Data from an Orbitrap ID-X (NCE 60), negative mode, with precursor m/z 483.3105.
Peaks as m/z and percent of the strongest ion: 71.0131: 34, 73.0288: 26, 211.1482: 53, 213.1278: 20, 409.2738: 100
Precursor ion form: [M-H]-
Candidate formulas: C22H48N2O7S (-0.9 ppm), C30H44O5 (-2.3 ppm), C24H42F2N6S (+3.7 ppm); 45 CHNOPSFCl formulas within 5 ppm
Candidate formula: C30H44O5
Give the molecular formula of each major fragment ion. 409.2738 C27H37O3-; 213.1278 C15H17O-; 211.1482 C16H19-; 73.0288 C3H5O2-; 71.0131 C3H3O2-
Into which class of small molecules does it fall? Prenol lipids
What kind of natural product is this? Terpenoids / Triterpenoids / Lanostane, Tirucallane and Euphane triterpenoids
Contained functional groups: carboxylic acid, alcohol, prenyl
Which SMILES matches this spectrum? C=C(C)C1CC=C2C(=CCC3(C)C(C(CCC=C(C)C)C(=O)O)C(O)CC23C)C1(C)CCC(=O)O
Name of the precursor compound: Poricoic acid B
